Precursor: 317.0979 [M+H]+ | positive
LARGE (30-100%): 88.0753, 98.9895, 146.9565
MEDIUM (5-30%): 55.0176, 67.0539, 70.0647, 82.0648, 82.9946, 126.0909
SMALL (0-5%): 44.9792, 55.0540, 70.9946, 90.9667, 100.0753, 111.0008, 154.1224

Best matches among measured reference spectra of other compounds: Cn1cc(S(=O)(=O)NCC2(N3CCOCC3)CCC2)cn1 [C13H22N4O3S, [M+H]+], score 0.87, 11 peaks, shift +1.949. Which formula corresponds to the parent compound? C13H20N2O3S2. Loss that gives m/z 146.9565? C9H18N2O. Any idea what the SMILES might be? O=S(=O)(NCC1(N2CCOCC2)CCC1)c1cccs1. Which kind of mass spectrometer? Orbitrap ID-X. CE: NCE 60.
